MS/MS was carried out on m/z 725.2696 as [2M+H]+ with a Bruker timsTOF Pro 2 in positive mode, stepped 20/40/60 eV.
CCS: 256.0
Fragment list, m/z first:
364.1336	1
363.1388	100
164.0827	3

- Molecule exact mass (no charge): 362.1310
- Molecular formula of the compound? C18H20ClFN4O
